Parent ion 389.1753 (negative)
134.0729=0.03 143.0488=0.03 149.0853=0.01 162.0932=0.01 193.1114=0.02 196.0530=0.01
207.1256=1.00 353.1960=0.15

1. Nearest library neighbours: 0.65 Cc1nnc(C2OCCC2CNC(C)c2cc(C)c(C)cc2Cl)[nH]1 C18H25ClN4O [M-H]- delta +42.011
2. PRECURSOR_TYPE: [M+Cl]-
3. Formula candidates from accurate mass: C20H26N4O2 (+0.9 ppm), C13H26N10S (-1.0 ppm), C12H30N6O4S (+2.8 ppm); 39 CHNOPSFCl formulas within 10 ppm
4. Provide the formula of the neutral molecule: C20H26N4O2
5. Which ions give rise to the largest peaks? 353.1960 C20H25N4O2-, 207.1256 C10H15N4O-, 134.0729 C7H8N3-
6. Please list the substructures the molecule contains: amide, benzene ring, pyrimidine
7. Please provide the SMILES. C(CC(=O)NC1CCOCC1Nc1ccnc(C)n1)c1ccccc1C
8. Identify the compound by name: 3-(2-methylphenyl)-N-[(3S,4S)-3-[(2-methylpyrimidin-4-yl)amino]oxan-4-yl]propanamide
9. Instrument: Bruker timsTOF Pro 2
10. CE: 40 eV
11. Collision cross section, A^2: 195.4
